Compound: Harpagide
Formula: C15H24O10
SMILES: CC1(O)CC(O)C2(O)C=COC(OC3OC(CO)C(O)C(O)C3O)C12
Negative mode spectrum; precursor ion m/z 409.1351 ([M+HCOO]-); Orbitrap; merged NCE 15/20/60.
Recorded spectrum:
mid-size peaks (5-30%): m/z 409.1344 / 201.0760 [C9H13O5-] / 183.0654 [C9H11O4-] / 179.0553 [C6H11O6-] / 139.0393 [C7H7O3-] / 125.0237 [C6H5O3-] / 99.0081 [C4H3O3-] / 97.0289 [C5H5O2-] / 71.0132 [C3H3O2-] / 59.0133 [C2H3O2-] / 44.9977 [CHO2-]
big peaks (>30%): m/z 363.1287 [C15H23O10-]
